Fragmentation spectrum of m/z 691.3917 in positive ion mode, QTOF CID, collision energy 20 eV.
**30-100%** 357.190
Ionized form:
[2M+Na]+
What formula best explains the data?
C17H26N4O3
Equivalents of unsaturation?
7
